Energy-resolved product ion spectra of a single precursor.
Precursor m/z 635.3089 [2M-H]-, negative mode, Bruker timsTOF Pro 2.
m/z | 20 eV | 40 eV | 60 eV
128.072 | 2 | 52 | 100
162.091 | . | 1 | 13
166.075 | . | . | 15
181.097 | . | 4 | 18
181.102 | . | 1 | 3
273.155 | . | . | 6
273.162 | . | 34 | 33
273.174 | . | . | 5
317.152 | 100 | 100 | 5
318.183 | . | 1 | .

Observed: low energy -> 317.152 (C17H21N2O4-) base peak; high energy -> 128.072 (C6H10NO2-) base peak.
Q: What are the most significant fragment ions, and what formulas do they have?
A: 317.152 C17H21N2O4-; 273.162 C16H21N2O2-; 181.097 C9H13N2O2-; 166.075 C8H10N2O2-; 162.091 C10H12NO-; 128.072 C6H10NO2-
Q: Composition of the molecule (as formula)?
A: C17H22N2O4
Q: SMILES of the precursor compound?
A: Cc1ccc(C(=O)N(C)CC(=O)N2CCCC(C(=O)O)C2)cc1
